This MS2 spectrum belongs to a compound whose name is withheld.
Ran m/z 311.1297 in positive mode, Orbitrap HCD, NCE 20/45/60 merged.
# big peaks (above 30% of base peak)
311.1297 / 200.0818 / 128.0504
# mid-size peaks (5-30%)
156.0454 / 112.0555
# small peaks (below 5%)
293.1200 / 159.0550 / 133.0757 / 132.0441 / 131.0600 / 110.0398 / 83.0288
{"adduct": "[M+H]+", "formula": "C17H15FN4O", "smiles": "Cc1cc(NC(=O)c2ccc(F)c(C)n2)n(-c2ccccc2)n1"}
